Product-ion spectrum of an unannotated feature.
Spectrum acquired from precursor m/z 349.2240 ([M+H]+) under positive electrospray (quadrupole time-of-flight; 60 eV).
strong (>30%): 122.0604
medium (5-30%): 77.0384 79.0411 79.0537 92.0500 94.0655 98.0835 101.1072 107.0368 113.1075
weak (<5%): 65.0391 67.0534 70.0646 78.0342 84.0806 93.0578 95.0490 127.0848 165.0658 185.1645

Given [M+H]+, one obtains M = 349.2240 - 1.0073 = 348.2167 Da.
How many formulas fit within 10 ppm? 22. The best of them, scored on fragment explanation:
C11H28N10OS -0.3 ppm, 99%
C18H28N4O3 +1.7 ppm, 99%
C14H24N10O +9.4 ppm, 98%
Fragment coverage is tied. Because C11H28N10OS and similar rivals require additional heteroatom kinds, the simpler C18H28N4O3 is chosen (+1.7 ppm; RDBE 7).
Can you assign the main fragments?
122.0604 C7H8NO+, loss of C11H21N3O2
94.0655 C6H8N+, loss of C12H21N3O3
92.0500 C6H6N+, loss of C12H23N3O3
79.0537 C6H7+, loss of C12H22N4O3
77.0384 C6H5+, loss of C12H24N4O3
In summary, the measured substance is COc1cccc(CNC(=O)N2CCN(C3CCOCC3)CC2C)n1, of composition C18H28N4O3.
